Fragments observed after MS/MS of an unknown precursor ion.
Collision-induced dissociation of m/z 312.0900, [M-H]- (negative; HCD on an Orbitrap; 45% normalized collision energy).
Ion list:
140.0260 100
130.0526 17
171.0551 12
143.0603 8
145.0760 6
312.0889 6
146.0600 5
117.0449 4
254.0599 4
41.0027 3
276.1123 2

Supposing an [M-H]- ion, M works out to 312.0900 + 1.0073 = 313.0973 Da.
Elemental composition C17H16ClN3O (-2.9 ppm, RDBE 11), picked from 24 formulas within 5 ppm.
Fragments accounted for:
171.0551 C10H7N2O-, loss of C7H8ClN
146.0600 C9H8NO-, loss of C8H7ClN2
145.0760 C9H9N2-, loss of C8H6ClNO
143.0603 C9H7N2-, loss of C8H8ClNO
130.0526 C8H6N2-, loss of C9H9ClNO
117.0449 C7H5N2-, loss of C10H10ClNO
Which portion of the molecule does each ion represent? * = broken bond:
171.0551 *C(=O)CCc1ccc2nc[nH]c2c1
146.0600 *CC(=O)Nc1ccc(C)c(*)c1
145.0760 *CCc1ccc2nc[nH]c2c1
143.0603 *CCc1ccc2nc[nH]c2c1
This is 3-(1H-1,3-BENZODIAZOL-5-YL)-N-(3-CHLORO-4-METHYLPHENYL)PROPANAMIDE (C17H16ClN3O): Cc1ccc(NC(=O)CCc2ccc3nc[nH]c3c2)cc1Cl
